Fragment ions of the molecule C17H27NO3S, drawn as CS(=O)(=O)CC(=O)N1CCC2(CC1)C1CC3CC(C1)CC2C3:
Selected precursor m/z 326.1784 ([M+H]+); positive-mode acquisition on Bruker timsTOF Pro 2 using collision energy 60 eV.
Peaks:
#	M/Z	I
1	91.0548	20
2	105.0703	13
3	119.0861	10
4	162.1374	12
5	190.1597	100
6	206.1911	32
7	232.1702	13
Collision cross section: 178.4
